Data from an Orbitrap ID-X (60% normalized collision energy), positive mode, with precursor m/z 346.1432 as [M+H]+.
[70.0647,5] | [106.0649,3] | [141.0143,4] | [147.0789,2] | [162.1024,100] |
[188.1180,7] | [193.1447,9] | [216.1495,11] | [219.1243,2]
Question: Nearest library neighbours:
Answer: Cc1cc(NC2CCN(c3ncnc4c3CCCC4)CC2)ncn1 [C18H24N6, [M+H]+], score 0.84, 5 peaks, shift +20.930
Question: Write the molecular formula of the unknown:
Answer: C17H20ClN5O
Question: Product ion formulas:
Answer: 216.1495 C13H18N3+; 188.1180 C11H14N3+; 162.1024 C9H12N3+; 70.0647 C4H8N+
Question: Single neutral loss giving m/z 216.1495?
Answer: C4H3ClN2O
Question: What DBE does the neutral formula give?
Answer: 10
Question: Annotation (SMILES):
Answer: N1(c2ncnc3c2CCCC3)CCC(Oc2ncc(Cl)cn2)CC1
